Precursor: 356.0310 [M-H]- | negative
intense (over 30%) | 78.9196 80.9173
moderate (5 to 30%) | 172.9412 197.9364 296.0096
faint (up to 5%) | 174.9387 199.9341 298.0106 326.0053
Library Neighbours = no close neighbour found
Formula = C15H17BrFNO3
Smiles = COC(=O)C1(NC(=O)c2cc(F)cc(Br)c2)CCCCC1
Instrument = Bruker timsTOF Pro 2
Collision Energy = 40 eV
Ccs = 174.7
